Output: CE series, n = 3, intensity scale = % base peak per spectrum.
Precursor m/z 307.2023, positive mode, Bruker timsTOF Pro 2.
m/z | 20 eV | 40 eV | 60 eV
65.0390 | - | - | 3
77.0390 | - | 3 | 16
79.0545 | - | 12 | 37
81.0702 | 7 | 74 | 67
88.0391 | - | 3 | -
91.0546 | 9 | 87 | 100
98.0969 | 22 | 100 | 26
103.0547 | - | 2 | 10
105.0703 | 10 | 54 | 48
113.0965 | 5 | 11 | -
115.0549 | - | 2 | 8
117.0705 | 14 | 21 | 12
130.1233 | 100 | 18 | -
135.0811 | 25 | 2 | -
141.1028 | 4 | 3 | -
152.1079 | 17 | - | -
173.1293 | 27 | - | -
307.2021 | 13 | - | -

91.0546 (C7H7+) becomes the base peak at high energy, while 130.1233 (C7H16NO+) holds that role at low energy.
Adduct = [M+H]+
Fragments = 173.1293 C8H17N2O2+; 152.1079 C9H14NO+; 135.0811 C9H11O+; 130.1233 C7H16NO+; 117.0705 C9H9+; 113.0965 C7H13O+; 105.0703 C8H9+; 98.0969 C6H12N+
Formula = C17H26N2O3
Name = 1-[(1R)-3-hydroxy-1-phenylpropyl]-3-(2-methoxycyclohexyl)urea
Smiles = COC1CCCCC1NC(=O)NC(CCO)c1ccccc1
